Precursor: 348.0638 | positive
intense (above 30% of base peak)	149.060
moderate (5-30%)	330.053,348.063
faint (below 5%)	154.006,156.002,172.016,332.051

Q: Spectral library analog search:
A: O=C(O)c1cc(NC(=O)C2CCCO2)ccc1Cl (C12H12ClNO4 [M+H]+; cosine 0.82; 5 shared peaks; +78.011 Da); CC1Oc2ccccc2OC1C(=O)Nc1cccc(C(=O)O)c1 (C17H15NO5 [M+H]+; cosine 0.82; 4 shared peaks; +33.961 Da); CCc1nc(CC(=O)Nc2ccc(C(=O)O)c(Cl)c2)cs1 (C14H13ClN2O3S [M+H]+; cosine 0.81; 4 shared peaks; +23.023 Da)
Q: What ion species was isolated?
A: [M+H]+
Q: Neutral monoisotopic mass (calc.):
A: 347.0561
Q: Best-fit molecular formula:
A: C17H14ClNO5
Q: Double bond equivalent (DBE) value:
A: 11
Q: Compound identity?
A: 3-chloro-5-[2-(2,3-dihydro-1,4-benzodioxin-6-yl)acetamido]benzoic acid
Q: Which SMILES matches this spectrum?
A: c1c(Cl)cc(NC(=O)Cc2ccc3c(c2)OCCO3)cc1C(=O)O
Q: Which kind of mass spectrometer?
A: Bruker timsTOF Pro 2
Q: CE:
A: 20 eV
Q: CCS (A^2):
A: 186.2
